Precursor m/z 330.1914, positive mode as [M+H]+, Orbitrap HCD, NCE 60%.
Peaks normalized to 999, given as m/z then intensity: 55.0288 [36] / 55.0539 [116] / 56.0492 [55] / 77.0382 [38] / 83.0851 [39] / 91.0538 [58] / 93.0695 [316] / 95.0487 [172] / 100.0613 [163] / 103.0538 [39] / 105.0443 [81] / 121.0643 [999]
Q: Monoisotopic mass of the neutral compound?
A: 329.1852
Q: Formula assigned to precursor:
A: C17H24N5O2+
Q: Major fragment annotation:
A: 121.0643 C8H9O+, 100.0613 C2H6N5+, 95.0487 C6H7O+, 93.0695 C7H9+, 55.0539 C4H7+
Q: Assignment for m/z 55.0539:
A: C4H7+
Q: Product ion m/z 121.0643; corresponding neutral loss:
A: C9H15N5O
Q: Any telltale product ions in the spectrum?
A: 77.0382 = phenyl
Q: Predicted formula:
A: C17H23N5O2
Q: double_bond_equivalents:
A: 9
Q: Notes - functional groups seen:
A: amide, benzene ring
Q: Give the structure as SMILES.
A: CC(Oc1ccccc1)C(=O)NCc1nnnn1C1CCCCC1
